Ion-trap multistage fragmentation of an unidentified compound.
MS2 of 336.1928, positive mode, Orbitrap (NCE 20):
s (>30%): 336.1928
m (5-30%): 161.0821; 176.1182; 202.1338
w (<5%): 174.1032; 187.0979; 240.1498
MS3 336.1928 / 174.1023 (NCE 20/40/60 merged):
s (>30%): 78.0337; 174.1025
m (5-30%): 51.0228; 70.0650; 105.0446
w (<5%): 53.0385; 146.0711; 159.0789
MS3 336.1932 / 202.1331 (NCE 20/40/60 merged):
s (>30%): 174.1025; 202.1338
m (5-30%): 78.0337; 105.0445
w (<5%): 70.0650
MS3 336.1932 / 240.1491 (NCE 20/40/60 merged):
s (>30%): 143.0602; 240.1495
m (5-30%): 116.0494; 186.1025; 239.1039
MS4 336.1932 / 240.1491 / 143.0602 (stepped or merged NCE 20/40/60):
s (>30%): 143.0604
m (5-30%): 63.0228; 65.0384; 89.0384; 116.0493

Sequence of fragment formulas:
C18H22N7+, minus C8H10N4 gives C10H12N3+
C18H22N7+, minus C6H6N4 gives C12H16N3+
What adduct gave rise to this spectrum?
[M+H]+
Proposed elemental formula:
C18H21N7
Please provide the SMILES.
c1nc(C2CCC2)cc(N2CCN(c3ncnc4cc[nH]c34)CC2)n1
